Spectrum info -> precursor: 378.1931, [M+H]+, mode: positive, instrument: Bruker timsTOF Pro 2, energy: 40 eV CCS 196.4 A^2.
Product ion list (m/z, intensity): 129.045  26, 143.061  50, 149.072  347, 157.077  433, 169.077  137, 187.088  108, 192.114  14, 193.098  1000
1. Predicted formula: C21H23N5O2
2. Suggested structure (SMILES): c12c(c(C(=O)N3CC(c4cnc5ccccc5n4)C3)nn1C)CC(C)OC2C
